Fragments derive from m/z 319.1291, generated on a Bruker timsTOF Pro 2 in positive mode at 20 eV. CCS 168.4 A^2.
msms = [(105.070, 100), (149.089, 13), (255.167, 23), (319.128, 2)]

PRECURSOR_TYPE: [M+H]+. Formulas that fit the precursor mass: C14H20F2N2O2S (+1.5 ppm), C17H22N2S2 (-1.9 ppm), C10H24Cl2N4O3 (-2.3 ppm); 58 CHNOPSFCl formulas within 10 ppm. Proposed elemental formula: C14H20F2N2O2S. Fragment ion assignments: 149.089 C6H11F2N2+. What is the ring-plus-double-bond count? 5. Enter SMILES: Cc1ccccc1CS(=O)(=O)N1CCN(CC(F)F)CC1. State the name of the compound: 1-(2,2-difluoroethyl)-4-[(2-methylphenyl)methanesulfonyl]piperazine.
